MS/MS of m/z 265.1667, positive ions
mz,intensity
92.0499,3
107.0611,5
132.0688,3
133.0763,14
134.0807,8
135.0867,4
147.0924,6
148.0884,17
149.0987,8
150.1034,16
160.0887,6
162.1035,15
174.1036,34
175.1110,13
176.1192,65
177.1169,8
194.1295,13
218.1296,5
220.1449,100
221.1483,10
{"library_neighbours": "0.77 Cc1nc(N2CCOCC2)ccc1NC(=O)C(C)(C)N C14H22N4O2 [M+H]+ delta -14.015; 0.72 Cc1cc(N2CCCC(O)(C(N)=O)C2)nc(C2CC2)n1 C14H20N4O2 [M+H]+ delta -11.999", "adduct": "[M+H]+", "candidate_formulas": "C10H21FN4O3 (-1.3 ppm), C13H20N4O2 (+3.0 ppm), C8H21ClN8 (+6.3 ppm); 8 CHNOPSFCl formulas within 10 ppm", "formula": "C13H20N4O2", "fragments": "220.1449 C12H18N3O+, 194.1295 C10H16N3O+, 176.1192 C10H14N3+, 174.1036 C10H12N3+, 162.1035 C9H12N3+, 150.1034 C8H12N3+, 148.0884 C8H10N3+, 133.0763 C8H9N2+", "neutral_losses": "CH3NO (formamide (or NH3 + CO)) to 220.1449", "rdbe": "6", "smiles": "c1(N2CCOCC2)ccc(NC(=O)C(C)N)c(C)n1", "instrument": "Bruker timsTOF Pro 2", "collision_energy": "40 eV", "ccs": "165.7"}
